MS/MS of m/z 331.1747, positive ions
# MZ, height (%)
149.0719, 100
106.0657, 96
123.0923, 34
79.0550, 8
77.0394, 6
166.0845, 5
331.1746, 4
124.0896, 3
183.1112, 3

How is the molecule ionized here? [M+H]+
Molecular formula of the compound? C15H21F3N4O
Annotation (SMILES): Cc1cccnc1CNC(=O)NC1CCN(CC(F)(F)F)CC1
Which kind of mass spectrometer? Bruker timsTOF Pro 2
CE: stepped 20/40/60 eV
CCS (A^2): 179.4
